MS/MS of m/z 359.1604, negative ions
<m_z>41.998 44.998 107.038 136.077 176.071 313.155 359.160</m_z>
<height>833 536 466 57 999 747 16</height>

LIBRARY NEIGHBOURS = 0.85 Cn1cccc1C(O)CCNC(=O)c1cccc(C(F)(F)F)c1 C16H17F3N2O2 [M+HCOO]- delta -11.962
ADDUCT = [M+HCOO]-
FORMULA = C18H22N2O3
FRAGMENTS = 313.155 C18H21N2O3-, 176.071 C10H10NO2-, 136.077 C8H10NO-, 107.038 C6H5NO-, 41.998 CNO-
NEUTRAL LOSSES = CH2O2 (formic acid from the adduct) to 313.155
SMILES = c1(NC(=O)NCC(C)(O)c2ccccc2)ccc(OCC)cc1
INSTRUMENT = Orbitrap ID-X, MSn scans merged into one pseudo-MS2
COLLISION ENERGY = NCE 15/20/40/60 merged
